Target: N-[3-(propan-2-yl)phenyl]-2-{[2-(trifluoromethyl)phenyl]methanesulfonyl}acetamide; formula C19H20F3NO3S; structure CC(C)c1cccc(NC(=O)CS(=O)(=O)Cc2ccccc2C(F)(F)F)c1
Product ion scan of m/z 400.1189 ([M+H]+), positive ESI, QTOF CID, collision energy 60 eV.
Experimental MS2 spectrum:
    91.055,7
    94.066,5
    106.067,3
    109.046,48
    117.071,3
    119.030,5
    119.086,4
    120.082,5
    134.061,4
    136.113,10
    139.036,5
    159.042,100 "C8H6F3+"
    162.092,3
    211.079,2
    212.086,3
CCS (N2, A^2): 187.9
